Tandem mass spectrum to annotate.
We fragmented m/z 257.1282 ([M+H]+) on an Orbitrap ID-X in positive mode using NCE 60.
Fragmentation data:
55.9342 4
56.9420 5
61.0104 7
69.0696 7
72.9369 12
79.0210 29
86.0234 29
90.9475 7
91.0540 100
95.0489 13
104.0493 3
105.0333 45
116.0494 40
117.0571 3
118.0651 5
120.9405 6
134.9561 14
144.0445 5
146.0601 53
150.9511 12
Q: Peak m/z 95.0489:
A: C6H7O+
Q: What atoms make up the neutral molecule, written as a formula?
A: C15H16N2O2
Q: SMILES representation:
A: O=C(NC1CCCC1)c1cnc(-c2ccccc2)o1
